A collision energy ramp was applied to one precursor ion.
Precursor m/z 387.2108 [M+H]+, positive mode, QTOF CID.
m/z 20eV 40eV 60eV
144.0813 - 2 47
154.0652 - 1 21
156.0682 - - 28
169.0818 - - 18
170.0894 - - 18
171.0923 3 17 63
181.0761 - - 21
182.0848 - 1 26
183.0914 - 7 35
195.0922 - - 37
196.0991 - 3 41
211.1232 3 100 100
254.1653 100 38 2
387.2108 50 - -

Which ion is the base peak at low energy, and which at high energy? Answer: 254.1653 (C16H20N3+) and 211.1232 (C14H15N2+), respectively.
Give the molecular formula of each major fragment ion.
254.1653 C16H20N3+, 211.1232 C14H15N2+, 195.0922 C13H11N2+, 183.0914 C12H11N2+, 181.0761 C12H9N2+, 171.0923 C11H11N2+, 154.0652 C11H8N+
What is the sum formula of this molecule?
C20H24F2N6
Resolved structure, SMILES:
CC1(C)Cc2c(cnn2-c2ccccc2)CN(Cc2ncnn2CC(F)F)C1
